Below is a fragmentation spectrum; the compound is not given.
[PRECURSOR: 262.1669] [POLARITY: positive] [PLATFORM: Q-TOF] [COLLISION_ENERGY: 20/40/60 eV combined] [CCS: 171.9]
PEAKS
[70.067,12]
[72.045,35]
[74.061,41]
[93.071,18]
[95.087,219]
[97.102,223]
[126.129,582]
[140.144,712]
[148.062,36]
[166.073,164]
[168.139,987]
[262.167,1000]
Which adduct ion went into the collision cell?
[M+H]+
What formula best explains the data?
C13H19N5O
Proposed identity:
2-(3-cyano-1H-1,2,4-triazol-1-yl)-N-methyl-N-(4-methylcyclohexyl)acetamide
Can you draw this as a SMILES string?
CC1CCC(N(C)C(=O)Cn2cnc(C#N)n2)CC1
